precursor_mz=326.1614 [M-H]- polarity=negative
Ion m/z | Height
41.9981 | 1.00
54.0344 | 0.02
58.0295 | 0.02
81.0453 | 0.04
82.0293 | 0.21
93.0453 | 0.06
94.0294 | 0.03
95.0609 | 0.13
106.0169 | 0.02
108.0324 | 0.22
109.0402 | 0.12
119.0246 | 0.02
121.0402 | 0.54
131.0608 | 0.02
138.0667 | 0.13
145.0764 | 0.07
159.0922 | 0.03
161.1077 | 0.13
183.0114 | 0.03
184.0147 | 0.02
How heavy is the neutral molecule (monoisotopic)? 327.1695
Proposed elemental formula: C17H21N5O2
Loss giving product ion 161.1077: C7H7N3O2
Can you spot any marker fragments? 41.9981 = cyanate
Key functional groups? amide; pyrazole; pyrimidine
Give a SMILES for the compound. Cn1nccc1C12CCC(C1)C2C(=O)NCCc1cnc(=O)[nH]c1
Instrument: Orbitrap ID-X
Which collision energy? NCE 60
